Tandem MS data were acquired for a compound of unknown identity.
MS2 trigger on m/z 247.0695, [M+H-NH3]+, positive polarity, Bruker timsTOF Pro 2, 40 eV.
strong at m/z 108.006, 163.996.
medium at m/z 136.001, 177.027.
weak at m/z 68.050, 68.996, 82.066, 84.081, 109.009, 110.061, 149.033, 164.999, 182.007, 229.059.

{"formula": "C10H12F3N3O2", "smiles": "CN(C(=O)c1coc(C(F)(F)F)n1)C1CC(N)C1"}
